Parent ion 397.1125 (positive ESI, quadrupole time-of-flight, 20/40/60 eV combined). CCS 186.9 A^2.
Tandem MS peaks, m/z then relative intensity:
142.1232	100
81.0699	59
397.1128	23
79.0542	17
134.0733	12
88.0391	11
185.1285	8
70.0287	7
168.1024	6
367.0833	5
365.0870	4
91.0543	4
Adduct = [M+H]+
Precursor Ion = C18H26BrN2O3+
Fragments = 142.1232 C8H16NO+, 81.0699 C6H9+, 79.0542 C6H7+
Formula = C18H25BrN2O3
Rdbe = 7
Groups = methoxy; urea; benzene ring; aryl bromide
Name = N-[1-(3-bromophenyl)-2-methoxyethyl]-6-oxa-9-azaspiro[3.6]decane-9-carboxamide
Smiles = COCC(NC(=O)N1CCOCC2(CCC2)C1)c1cccc(Br)c1
